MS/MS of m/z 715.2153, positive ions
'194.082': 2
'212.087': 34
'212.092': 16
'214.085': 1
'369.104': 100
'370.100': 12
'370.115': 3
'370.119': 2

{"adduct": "[2M+Na]+", "formula": "C18H16F2N2O3", "smiles": "OC1CC(c2cc(F)ccc2F)N(Cc2cc(-c3ccco3)on2)C1", "instrument": "Bruker timsTOF Pro 2", "collision_energy": "40 eV", "ccs": "243.3"}
